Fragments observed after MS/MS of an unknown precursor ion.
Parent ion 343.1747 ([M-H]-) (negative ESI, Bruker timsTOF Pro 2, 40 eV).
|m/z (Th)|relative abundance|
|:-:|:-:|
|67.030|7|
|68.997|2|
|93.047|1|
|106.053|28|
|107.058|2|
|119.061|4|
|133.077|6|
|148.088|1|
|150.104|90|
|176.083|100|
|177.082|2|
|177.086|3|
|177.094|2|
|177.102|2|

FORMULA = C16H23F3N4O
GROUPS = urea, piperidine, pyrazole, trifluoromethyl
SMILES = O=C(NC1CCC(C(F)(F)F)CC1)N1CCCCC1c1cn[nH]c1
